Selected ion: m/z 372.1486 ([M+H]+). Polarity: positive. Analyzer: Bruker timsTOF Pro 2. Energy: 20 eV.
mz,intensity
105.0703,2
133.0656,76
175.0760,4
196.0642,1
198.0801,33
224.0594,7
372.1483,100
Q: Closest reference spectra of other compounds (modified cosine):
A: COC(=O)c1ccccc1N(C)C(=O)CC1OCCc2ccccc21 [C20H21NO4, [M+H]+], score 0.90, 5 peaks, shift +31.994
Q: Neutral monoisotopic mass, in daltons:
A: 371.1401
Q: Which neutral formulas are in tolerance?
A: C26H17N3 (-2.5 ppm), C20H22ClN3O2 (+3.4 ppm), C15H27F2NO3S2 (+3.5 ppm), C12H23F2N5O4S (-6.9 ppm), C15H22ClF4N3O (+6.9 ppm); 77 CHNOPSFCl formulas within 10 ppm
Q: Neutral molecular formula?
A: C20H22ClN3O2
Q: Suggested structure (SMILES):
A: O=C(CC1OCCc2ccccc21)N1CCN(c2ccc(Cl)cn2)CC1
